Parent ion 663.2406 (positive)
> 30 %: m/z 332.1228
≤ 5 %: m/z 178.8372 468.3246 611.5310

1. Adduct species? [2M+H]+
2. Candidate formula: C16H17N3O5
3. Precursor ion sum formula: C32H35N6O10+
4. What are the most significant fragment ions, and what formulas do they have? 332.1228 C16H18N3O5+
5. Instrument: Bruker timsTOF Pro 2
6. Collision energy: 40 eV
7. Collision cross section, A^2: 228.8
